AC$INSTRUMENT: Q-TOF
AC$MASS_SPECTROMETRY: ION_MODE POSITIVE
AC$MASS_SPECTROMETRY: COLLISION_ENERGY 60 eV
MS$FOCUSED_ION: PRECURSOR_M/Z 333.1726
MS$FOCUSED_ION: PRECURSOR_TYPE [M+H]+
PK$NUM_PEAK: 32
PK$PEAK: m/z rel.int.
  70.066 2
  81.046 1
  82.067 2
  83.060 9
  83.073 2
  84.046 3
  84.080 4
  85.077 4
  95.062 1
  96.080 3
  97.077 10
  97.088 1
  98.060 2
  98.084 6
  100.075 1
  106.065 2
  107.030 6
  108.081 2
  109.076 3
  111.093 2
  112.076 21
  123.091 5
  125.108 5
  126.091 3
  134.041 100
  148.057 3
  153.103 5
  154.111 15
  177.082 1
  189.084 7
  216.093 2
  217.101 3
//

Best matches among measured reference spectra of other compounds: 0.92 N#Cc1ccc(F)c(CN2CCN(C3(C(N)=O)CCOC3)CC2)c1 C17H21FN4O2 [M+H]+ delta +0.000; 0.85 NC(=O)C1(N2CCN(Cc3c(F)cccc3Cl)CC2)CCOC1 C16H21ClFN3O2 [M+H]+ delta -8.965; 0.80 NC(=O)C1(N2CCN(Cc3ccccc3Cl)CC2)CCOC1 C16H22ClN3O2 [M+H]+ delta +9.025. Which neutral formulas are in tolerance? C17H21FN4O2 (+1.4 ppm), C17H29FOS2 (+2.8 ppm), C12H22ClFN8 (+4.0 ppm), C14H27F3O3S (+6.1 ppm), C18H30Cl2O (-6.2 ppm); 40 CHNOPSFCl formulas within 10 ppm. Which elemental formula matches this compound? C17H21FN4O2. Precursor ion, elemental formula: C17H22FN4O2+. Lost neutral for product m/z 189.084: C6H12N2O2. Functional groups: amide, tertiary amine, nitrile, benzene ring, piperazine, aryl fluoride. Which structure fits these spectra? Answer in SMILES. N#Cc1cccc(CN2CCN(C3(C(N)=O)CCOC3)CC2)c1F.
